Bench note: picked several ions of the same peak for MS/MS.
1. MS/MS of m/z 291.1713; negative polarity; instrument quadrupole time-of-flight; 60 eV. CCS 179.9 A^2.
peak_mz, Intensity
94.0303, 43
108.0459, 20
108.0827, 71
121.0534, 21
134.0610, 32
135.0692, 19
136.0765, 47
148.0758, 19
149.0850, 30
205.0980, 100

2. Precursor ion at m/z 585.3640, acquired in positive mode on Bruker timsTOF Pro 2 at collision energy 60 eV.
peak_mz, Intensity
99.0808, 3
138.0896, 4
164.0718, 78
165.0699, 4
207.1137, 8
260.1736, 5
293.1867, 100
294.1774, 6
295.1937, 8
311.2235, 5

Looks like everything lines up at 292.1786 from 291.1713 as [M-H]-, 292.1784 from 585.3640 as [2M+H]+ neutral.
1. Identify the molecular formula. C16H24N2O3
2. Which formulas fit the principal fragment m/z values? from the [2M+H]+ precursor, 293.1867 C16H25N2O3+; 207.1137 C11H15N2O2+; 164.0718 C9H10NO2+; 138.0896 C8H12NO+; 99.0808 C6H11O+
3. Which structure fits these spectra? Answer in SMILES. CC(C)c1cc(C(=O)N(C)CC2CCCOC2)cc(O)n1
